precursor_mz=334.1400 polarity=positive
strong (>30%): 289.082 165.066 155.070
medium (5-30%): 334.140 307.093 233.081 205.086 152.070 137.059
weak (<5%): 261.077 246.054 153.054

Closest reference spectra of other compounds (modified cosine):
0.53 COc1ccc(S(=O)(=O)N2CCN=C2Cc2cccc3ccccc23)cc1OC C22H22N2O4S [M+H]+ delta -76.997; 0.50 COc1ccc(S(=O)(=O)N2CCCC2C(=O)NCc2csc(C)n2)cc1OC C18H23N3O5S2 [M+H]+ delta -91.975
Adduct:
[M+H]+
Candidate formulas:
C16H19N3O5 (+0.8 ppm), C9H25ClN5O4P (-1.6 ppm), C17H23N3S2 (-1.8 ppm); 28 CHNOPSFCl formulas within 5 ppm
Top-ranked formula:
C16H19N3O5
What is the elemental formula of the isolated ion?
C16H20N3O5+
Candidate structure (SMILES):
CCNC(=O)c1nn(-c2ccc(OC)c(OC)c2)c(OC)cc1=O
Library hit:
1-(3,4-DIMETHOXYPHENYL)-N-ETHYL-6-METHOXY-4-OXO-1,4-DIHYDROPYRIDAZINE-3-CARBOXAMIDE
Instrument:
Orbitrap ID-X
CE:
NCE 30%
